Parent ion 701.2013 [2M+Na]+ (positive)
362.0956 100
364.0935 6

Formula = C15H18FN3O3S
Rdbe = 8
Instrument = Bruker timsTOF Pro 2
Collision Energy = 40 eV
Ccs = 247.4
